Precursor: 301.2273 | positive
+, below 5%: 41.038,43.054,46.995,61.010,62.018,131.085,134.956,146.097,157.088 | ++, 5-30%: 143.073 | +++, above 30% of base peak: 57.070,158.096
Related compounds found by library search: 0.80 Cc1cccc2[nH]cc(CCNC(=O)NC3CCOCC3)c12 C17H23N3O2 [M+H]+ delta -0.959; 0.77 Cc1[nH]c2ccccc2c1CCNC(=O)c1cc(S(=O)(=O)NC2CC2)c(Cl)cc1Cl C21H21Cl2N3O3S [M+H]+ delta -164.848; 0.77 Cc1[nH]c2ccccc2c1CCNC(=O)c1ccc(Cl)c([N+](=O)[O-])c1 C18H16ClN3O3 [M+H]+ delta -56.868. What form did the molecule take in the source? [M+H]+. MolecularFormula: C19H28N2O. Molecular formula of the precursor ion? C19H29N2O+. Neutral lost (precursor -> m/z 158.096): C8H17NO. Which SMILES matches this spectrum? c1(CCNC(=O)C(CCC)CCC)c[nH]c2ccc(C)cc12. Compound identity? N-[2-(5-methyl-1H-indol-3-yl)ethyl]-2-propylpentanamide. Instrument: Orbitrap ID-X. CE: NCE 60%.
